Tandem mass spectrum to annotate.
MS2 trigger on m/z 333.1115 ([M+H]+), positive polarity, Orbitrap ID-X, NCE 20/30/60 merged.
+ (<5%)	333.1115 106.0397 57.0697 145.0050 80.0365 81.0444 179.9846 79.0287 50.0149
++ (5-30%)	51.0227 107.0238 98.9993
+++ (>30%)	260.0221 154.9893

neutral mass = 332.1040
fragments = 260.0221 C12H7ClN3O2+, 107.0238 C5H3N2O+
formula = C16H17ClN4O2
groups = amide, benzene ring, aryl chloride
smiles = CC(C)CNC(=O)c1ccc(NC(=O)c2ccnnc2)cc1Cl
